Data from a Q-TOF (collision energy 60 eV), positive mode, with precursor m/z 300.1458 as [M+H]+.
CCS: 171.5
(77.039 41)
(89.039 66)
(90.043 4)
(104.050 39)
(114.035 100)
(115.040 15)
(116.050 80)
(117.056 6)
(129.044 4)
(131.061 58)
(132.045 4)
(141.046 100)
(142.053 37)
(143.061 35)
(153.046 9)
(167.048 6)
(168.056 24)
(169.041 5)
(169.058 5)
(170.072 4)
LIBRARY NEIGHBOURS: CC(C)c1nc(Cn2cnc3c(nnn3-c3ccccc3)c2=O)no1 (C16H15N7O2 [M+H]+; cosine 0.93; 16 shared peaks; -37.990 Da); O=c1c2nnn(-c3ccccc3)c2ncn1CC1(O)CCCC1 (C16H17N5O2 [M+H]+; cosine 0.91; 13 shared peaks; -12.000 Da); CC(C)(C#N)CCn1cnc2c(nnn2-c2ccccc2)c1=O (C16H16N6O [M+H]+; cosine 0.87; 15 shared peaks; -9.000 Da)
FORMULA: C15H17N5O2
DIAGNOSTIC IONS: 77.039 = phenyl
NAME: 6-(2-hydroxy-3-methylbutyl)-3-phenyl-3H,6H,7H-[1,2,3]triazolo[4,5-d]pyrimidin-7-one
SMILES: CC(C)C(O)Cn1cnc2c(nnn2-c2ccccc2)c1=O
